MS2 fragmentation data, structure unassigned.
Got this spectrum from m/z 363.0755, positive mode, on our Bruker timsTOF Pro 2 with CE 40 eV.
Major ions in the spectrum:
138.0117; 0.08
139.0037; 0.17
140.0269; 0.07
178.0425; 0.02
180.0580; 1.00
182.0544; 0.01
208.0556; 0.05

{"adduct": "[M+H]+", "formula": "C17H15ClN2O5", "smiles": "O=C(O)c1ccc(C(=O)NC2CCCN(c3ccccc3Cl)C2=O)o1"}
